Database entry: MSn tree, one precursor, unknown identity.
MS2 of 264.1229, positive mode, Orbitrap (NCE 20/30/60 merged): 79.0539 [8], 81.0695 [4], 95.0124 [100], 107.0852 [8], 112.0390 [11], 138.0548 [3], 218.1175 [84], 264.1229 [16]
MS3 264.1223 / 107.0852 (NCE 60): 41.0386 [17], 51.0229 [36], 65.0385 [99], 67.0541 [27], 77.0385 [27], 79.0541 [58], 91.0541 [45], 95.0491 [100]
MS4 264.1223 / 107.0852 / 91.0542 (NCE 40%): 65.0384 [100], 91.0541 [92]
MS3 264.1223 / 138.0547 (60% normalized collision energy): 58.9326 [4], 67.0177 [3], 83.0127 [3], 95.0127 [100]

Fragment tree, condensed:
C14H18NO4+, minus C6H7NO4 gives C8H11+, minus CH4 gives C7H7+
C14H18NO4+, minus C7H10O2 gives C7H8NO2+
Which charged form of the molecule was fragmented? [M+H]+. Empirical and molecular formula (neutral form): C14H17NO4. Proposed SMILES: O=C(O)C1CC2CCCCC2N1C(=O)c1ccco1.
